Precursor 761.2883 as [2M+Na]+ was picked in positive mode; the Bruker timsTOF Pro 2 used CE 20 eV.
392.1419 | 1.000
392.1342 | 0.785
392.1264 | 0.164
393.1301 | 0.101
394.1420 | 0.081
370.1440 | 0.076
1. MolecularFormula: C20H20FN3O3
